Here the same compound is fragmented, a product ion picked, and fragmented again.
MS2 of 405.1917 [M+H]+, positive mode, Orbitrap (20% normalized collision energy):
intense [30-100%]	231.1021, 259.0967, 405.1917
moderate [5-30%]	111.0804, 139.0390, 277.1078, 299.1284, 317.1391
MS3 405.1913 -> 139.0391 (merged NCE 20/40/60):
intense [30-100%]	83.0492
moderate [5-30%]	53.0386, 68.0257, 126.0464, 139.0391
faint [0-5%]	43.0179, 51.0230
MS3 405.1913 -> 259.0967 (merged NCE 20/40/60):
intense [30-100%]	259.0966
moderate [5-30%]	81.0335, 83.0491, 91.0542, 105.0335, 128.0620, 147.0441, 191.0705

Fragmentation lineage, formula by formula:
C22H29O7+ -(C15H22O4)-> C7H7O3+
C22H29O7+ -(C7H14O3)-> C15H15O4+
Formula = C22H28O7
Class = Organoheterocyclic compounds > Furofurans
Np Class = Polyketides; Linear polyketides
Smiles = COc1cc(=O)oc(C=CC=CC=CC2OC3OC(C)C(C)(O)C3(C)C2O)c1C
Name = Asteltoxin C
Reported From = Pochonia bulbillosa
